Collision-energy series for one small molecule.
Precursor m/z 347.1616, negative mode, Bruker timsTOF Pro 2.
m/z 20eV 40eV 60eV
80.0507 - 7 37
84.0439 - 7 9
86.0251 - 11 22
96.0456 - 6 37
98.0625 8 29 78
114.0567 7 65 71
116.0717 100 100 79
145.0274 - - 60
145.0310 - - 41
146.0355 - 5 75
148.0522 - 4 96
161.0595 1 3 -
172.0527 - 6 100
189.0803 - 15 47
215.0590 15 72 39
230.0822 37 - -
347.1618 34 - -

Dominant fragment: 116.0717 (C5H10NO2-) at low energy, 172.0527 (C11H8O2-) at high energy.
adduct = [M-H]-
formula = C18H24N2O5
smiles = COc1ccc2oc(C(C)NC(=O)N3CC(O)CC3CO)c(C)c2c1
name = (2S,4S)-4-hydroxy-2-(hydroxymethyl)-N-[1-(5-methoxy-3-methyl-1-benzofuran-2-yl)ethyl]pyrrolidine-1-carboxamide
